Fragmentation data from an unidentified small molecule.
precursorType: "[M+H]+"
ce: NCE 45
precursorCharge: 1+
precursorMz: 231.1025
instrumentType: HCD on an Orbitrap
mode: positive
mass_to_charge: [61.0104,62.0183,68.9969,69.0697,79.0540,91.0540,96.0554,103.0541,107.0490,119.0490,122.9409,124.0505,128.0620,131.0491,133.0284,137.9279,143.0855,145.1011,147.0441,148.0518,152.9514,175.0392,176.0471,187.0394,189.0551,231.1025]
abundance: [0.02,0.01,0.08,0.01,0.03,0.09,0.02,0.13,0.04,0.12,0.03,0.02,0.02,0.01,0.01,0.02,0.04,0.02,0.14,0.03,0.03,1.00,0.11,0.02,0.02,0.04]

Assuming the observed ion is [M+H]+, M is 231.1025 - 1.0073 = 230.0952 Da.
Note: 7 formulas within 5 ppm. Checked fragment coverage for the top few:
C7H14N6OS +1.1 ppm, 75%
C6H16ClFN4O2 +2.8 ppm, 56%
C5H16FN4O3P +3.6 ppm, 80%
C14H14O3 +4.0 ppm, 93%
C12H16F2S +5.0 ppm, 70%
Formula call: C14H14O3 | +4.0 ppm | RDBE 8
Going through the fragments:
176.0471 C10H8O3+, loss of C4H7
175.0392 C10H7O3+, loss of butene (C4H8)
147.0441 C9H7O2+, loss of C5H8O
119.0490 C8H7O+, loss of C6H8O2
103.0541 C8H7+, loss of C6H8O3
91.0540 C7H7+, loss of C7H8O3; benzyl/tropylium
Fragment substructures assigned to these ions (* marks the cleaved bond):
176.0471 *Cc1cc2ccc(=O)oc2cc1O
175.0392 *Cc1cc2ccc(=O)oc2cc1O
147.0441 *c1cc2ccc(=O)oc2cc1*
Biosynthetic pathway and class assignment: Shikimates and Phenylpropanoids / Coumarins / Simple coumarins
List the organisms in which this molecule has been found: Angelica gigas, Brosimum rubescens, among others
The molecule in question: Demethylsuberosin (C14H14O3), SMILES CC(C)=CCc1cc2ccc(=O)oc2cc1O.
